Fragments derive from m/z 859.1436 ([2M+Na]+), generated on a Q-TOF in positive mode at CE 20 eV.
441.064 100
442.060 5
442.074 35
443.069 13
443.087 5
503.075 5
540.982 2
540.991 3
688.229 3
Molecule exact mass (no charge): 418.0769
Empirical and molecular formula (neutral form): C18H18N4O4S2
